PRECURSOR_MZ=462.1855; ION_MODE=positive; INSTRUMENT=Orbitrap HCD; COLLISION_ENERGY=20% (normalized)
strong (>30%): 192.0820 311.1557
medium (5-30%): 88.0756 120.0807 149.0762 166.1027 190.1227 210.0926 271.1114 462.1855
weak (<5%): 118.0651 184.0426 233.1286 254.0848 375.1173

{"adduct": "[M+H]+", "formula": "C23H28FN3O4S", "smiles": "C1CCC(c2ccc(F)cc2)N1C(=O)NCc1ccccc1CS(=O)(=O)N1CCOCC1"}
